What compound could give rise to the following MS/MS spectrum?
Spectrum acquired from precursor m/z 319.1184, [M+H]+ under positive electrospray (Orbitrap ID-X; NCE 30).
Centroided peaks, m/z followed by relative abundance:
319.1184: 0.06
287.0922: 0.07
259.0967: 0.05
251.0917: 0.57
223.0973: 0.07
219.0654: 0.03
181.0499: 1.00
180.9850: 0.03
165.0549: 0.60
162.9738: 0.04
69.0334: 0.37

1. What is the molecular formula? C17H18O6
2. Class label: Organoheterocyclic compounds / Benzofurans
3. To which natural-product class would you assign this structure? Polyketides / Aromatic polyketides / Griseofulvins
4. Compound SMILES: COC1=CC(=O)CC(C)C12Oc1cc(OC)cc(OC)c1C2=O
5. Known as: Dechlorogriseofulvin
6. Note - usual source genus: Penicillium
